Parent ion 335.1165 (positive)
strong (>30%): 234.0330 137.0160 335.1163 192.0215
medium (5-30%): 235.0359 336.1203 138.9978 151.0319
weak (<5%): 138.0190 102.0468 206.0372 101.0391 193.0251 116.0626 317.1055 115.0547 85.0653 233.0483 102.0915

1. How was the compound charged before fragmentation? [M+H]+
2. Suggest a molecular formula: C17H19ClN2O3
3. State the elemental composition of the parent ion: C17H20ClN2O3+
4. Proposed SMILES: O1CCCC1CNC(=O)CCc1ncc(-c2ccccc2Cl)o1
5. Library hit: 3-[5-(2-chlorophenyl)-1,3-oxazol-2-yl]-N-[(oxolan-2-yl)methyl]propanamide
6. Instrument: Bruker timsTOF Pro 2
7. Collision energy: stepped 20/40/60 eV
8. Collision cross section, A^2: 184.3
